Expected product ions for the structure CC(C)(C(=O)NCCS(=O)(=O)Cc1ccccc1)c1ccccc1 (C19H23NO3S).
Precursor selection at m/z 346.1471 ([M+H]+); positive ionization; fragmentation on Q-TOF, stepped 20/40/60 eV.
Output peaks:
91.055, 828
119.086, 1000
200.071, 51
200.075, 230
346.146, 75
